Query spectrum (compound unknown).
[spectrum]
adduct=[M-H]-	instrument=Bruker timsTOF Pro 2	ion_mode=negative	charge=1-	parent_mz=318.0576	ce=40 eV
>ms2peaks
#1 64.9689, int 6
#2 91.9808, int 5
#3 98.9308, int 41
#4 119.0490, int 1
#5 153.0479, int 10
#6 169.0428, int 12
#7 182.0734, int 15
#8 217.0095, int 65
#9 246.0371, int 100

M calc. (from [M-H]-): 318.0576 + 1.0073 = 319.0649 Da
Got 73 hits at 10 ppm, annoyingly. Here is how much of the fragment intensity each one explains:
C13H18ClNO4S +1.2 ppm, 100%
C8H19Cl2N5O2S +3.8 ppm, 91%
C7H19ClN5O3PS +4.4 ppm, 100%
Coverage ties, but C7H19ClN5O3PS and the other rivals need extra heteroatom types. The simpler C13H18ClNO4S is right (+1.2 ppm; RDBE 5).
Assign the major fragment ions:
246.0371 C10H13ClNO2S-, loss of C3H4O2
217.0095 C9H10ClO2S-, loss of C4H7NO2
153.0479 C9H10Cl-, loss of C4H7NO4S
91.9808 CH2NO2S-, loss of C12H15ClO2
64.9689 HO2S-, loss of C13H16ClNO2
Fragmentation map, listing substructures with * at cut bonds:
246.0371 *N(C)S(=O)(=O)c1cc(C(C)C)ccc1Cl
217.0095 *S(=O)(=O)c1cc(C(C)C)ccc1Cl
153.0479 *c1cc(C(C)C)ccc1Cl
91.9808 *N(C)S(*)(=O)=O
Final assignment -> 2-[N-methyl-2-chloro-5-(propan-2-yl)benzenesulfonamido]propanoic acid, C13H18ClNO4S, CC(C)c1ccc(Cl)c(S(=O)(=O)N(C)C(C)C(=O)O)c1
Any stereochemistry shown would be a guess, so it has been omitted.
